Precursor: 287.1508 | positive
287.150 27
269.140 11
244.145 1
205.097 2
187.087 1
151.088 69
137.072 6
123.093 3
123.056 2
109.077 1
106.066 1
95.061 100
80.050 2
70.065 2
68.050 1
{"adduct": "[M+H-CH3OH]+", "formula": "C16H22N4O3", "fragments": "269.140 C15H17N4O+; 151.088 C8H11N2O+; 137.072 C7H9N2O+; 95.061 C5H7N2+", "neutral_losses": "H2O (water) to 269.140", "groups": "methoxy, urea, pyrrolidine, furan, pyrazole", "smiles": "COCc1ccc(C2CCCN2C(=O)NCc2cnn(C)c2)o1", "instrument": "Bruker timsTOF Pro 2", "collision_energy": "20/40/60 eV combined", "ccs": "160.2"}
